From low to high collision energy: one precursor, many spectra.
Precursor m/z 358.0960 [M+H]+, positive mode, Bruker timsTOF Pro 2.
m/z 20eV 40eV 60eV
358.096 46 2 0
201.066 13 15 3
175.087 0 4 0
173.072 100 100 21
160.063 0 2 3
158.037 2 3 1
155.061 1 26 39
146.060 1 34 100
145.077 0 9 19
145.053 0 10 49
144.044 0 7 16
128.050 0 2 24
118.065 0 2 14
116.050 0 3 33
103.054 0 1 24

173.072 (C10H9N2O+) is most intense at low collision energy but is overtaken by 146.060 (C9H8NO+) at high collision energy.
1. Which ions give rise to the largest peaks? 201.066 C11H9N2O2+, 173.072 C10H9N2O+, 146.060 C9H8NO+, 145.077 C9H9N2+, 144.044 C9H6NO+, 128.050 C9H6N+, 118.065 C8H8N+, 116.050 C8H6N+
2. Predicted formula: C18H16ClN3O3
3. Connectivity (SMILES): COc1cc(NC(=O)Cc2nn(C)c(=O)c3ccccc23)ccc1Cl
4. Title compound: N-(4-chloro-3-methoxyphenyl)-2-(3-methyl-4-oxo-3,4-dihydrophthalazin-1-yl)acetamide
